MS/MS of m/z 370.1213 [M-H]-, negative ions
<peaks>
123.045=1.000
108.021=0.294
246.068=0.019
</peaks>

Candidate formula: C19H18FN3O4
SMILES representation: COc1ccccc1OCCNC(=O)Cn1cnc2cc(F)ccc2c1=O
MS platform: Bruker timsTOF Pro 2
CE: 20 eV
Collision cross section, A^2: 188.8
